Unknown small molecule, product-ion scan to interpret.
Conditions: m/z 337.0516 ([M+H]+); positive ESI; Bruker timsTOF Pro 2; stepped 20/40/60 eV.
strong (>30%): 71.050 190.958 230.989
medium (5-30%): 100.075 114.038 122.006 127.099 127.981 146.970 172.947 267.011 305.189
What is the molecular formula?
C11H16N2O6S2
SMILES:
C(OC1CCOC1)C(C)NS(=O)(=O)c1csnc1C(=O)O
